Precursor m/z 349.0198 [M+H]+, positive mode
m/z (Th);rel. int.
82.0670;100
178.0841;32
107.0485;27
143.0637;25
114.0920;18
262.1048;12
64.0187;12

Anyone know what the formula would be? C11H13ClN4O3S2. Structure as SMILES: O=c1nc(C2CCN(S(=O)(=O)c3sccc3Cl)CC2)[nH][nH]1. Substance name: 5-{1-[(3-chlorothiophen-2-yl)sulfonyl]piperidin-4-yl}-2,3-dihydro-1H-1,2,4-triazol-3-one. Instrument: Bruker timsTOF Pro 2. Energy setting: 40 eV. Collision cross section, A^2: 188.1.
